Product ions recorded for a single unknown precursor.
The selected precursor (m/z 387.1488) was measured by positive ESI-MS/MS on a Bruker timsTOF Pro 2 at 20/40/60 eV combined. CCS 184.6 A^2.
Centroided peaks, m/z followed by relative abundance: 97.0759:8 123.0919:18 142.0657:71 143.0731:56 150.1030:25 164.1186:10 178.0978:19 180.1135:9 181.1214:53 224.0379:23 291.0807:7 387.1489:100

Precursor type [M+H]+; M(neutral) = 387.1488 - 1.0073 = 386.1415 Da.
Within 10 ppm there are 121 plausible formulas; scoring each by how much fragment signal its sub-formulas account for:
C17H16F2N8O 0.0 ppm, 100%
C19H22N4O3S +0.7 ppm, 100%
C12H22N10OS2 -1.1 ppm, 100%
C16H23FN4O4S -2.3 ppm, 100%
C14H17F3N8O2 -2.9 ppm, 98%
Candidates C19H22N4O3S and C17H16F2N8O share identical fragment coverage; final call C19H22N4O3S (+0.7 ppm, RDBE 11).
Going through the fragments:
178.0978 C9H12N3O+, loss of C10H11NO2S
150.1030 C8H12N3+, loss of C11H11NO3S
143.0731 C10H9N+, loss of C9H14N3O3S
142.0657 C10H8N+, loss of C9H15N3O3S
123.0919 C7H11N2+, loss of C12H12N2O3S
Substructure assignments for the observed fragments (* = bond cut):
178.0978 *N1CCOC(c2cnn(CC)c2)C1
143.0731 *c1ccc(C)c2ncccc12
142.0657 *c1ccc(C)c2ncccc12
123.0919 *CC(*)c1cnn(CC)c1
Correct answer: CCn1cc(C2CN(S(=O)(=O)c3ccc(C)c4ncccc34)CCO2)cn1 with formula C19H22N4O3S
